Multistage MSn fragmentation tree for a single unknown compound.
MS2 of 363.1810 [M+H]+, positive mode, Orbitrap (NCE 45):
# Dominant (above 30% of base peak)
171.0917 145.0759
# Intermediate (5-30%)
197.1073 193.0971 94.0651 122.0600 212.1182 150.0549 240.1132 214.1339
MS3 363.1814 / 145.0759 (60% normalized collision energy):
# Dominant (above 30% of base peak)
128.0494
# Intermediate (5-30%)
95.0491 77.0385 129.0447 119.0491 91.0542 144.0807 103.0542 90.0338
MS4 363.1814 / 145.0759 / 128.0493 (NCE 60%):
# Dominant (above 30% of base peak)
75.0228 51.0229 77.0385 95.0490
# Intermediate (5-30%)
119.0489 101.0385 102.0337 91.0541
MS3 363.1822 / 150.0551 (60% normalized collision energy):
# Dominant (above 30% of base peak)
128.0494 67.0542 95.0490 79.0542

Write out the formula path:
C21H23N4O2+, minus C12H14N2O2 gives C9H9N2+, minus H3N gives C9H6N+
C21H23N4O2+, minus C13H15N3 gives C8H8NO2+
Formula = C21H22N4O2
Smiles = C1CCc2noc(C(=O)N3CCN(c4ccc5ccccc5n4)CC3)c2C1
